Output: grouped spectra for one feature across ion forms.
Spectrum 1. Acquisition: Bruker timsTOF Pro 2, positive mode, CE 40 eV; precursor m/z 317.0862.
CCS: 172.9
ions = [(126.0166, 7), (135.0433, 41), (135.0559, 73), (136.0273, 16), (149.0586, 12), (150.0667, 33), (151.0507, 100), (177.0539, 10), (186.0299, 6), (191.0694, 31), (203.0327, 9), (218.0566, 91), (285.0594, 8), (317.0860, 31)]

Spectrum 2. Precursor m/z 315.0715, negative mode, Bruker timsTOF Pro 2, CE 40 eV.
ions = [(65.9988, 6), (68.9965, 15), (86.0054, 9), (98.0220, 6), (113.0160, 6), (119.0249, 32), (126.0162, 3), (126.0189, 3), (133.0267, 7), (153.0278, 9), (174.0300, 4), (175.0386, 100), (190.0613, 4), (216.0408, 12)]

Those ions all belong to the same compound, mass 316.0789 from 317.0862 as [M+H]+, 316.0788 from 315.0715 as [M-H]-.
Empirical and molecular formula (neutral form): C12H11F3N4O3. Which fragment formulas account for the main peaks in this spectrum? from the [M-H]- precursor, 216.0408 C10H6N3O3-, 190.0613 C9H8N3O2-, 98.0220 C2H3F3N-, 68.9965 CF3-, 65.9988 C3NO-. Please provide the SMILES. COc1ccc(-c2noc(CC(=O)NCC(F)(F)F)n2)cn1.
